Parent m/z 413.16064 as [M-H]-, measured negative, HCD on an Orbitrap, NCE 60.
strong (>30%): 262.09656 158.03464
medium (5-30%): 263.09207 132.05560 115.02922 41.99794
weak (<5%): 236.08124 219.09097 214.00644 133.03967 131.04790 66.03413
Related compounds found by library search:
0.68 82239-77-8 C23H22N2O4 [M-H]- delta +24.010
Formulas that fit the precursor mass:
C18H33Cl2FN2OS (+1.1 ppm), C24H22N4O3 (-3.1 ppm), C13H28Cl2N8O3 (+4.3 ppm), C18H36Cl2N2S2 (-4.3 ppm), C18H27ClF4N2O2 (-4.4 ppm); 72 CHNOPSFCl formulas within 5 ppm
Identify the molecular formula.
C24H22N4O3
Annotate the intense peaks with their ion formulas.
263.09207 C15H11N4O-, 262.09656 C16H12N3O-, 236.08124 C14H10N3O-, 158.03464 C8H4N3O-, 132.05560 C7H6N3-, 115.02922 C7H3N2-, 41.99794 CNO-
Precursor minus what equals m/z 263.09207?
C9H10O2
What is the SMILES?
CC(NC(=O)OCc1ccccc1)c1ccc(C(=O)Nc2ccnc3[nH]ccc23)cc1
